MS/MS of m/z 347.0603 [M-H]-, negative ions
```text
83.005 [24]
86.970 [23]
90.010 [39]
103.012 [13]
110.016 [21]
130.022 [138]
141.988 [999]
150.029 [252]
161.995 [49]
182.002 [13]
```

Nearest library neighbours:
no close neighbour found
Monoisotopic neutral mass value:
348.0668
Which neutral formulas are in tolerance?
C13H12F4N4OS (+2.2 ppm), C14H14F2O8 (+5.5 ppm), C14H8N10S (+6.2 ppm), C21H8N4O2 (+8.2 ppm); 118 CHNOPSFCl formulas within 10 ppm
MolecularFormula:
C13H12F4N4OS
Exercise: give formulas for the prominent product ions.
161.995 C4H2F2N3S-; 150.029 C4H3F3N3-; 141.988 C4HFN3S-; 130.022 C4H2F2N3-
Identify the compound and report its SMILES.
C(=O)(CCSc1nncn1CC(F)(F)F)Nc1cccc(F)c1
Which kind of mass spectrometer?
Bruker timsTOF Pro 2
Collision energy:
60 eV
Collision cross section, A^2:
176.6
